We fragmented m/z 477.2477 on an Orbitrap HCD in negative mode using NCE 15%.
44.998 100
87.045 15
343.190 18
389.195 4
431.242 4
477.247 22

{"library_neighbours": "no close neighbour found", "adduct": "[M+HCOO]-", "candidate_formulas": "C20H36F4O5 (-0.9 ppm), C21H32N6O4 (+2.3 ppm), C19H40ClF2N2O2P (+2.5 ppm), C15H34F2N6O6 (-3.0 ppm), C25H36O6 (-3.9 ppm); 45 CHNOPSFCl formulas within 5 ppm", "formula": "C25H36O6", "fragments": "343.190 C21H27O4-; 87.045 C4H7O2-; 44.998 CHO2-", "smiles": "CCCC(=O)OC1(C(=O)CO)CCC2C3CCC4=CC(=O)CCC4(C)C3C(O)CC21C", "name": "hydrocortisone butyrate"}
